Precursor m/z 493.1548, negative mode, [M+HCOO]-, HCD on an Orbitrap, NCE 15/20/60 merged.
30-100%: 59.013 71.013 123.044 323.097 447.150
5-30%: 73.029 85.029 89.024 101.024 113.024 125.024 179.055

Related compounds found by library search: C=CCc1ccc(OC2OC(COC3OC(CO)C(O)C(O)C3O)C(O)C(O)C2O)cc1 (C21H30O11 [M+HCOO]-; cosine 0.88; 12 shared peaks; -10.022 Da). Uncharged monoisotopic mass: 448.1581. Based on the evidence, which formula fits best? C19H28O12. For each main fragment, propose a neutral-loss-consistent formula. 447.150 C19H27O12-; 123.044 C7H7O2-; 59.013 C2H3O2-. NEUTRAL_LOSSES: CH2O2 (formic acid from the adduct) to 447.150. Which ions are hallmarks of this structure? 113.024 = hexuronic-acid or hexose ring fragment; 59.013 = acetate or sugar cross-ring ion. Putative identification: Orcinol gentiobioside. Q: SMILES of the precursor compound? C(OC1OC(CO)C(O)C(O)C1O)C1OC(Oc2cc(C)cc(O)c2)C(O)C(O)C1O. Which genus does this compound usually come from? Curculigo.
